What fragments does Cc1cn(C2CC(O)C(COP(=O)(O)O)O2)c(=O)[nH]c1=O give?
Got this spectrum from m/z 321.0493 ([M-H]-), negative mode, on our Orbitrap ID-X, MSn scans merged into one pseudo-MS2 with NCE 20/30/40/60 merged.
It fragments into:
41.9983: 27, 78.9588: 100, 96.9694: 13, 125.0353: 17, 176.9954: 10, 195.0059: 32, 209.0605: 3, 224.0478: 4, 225.0556: 10, 253.0504: 27, 321.0481: 32
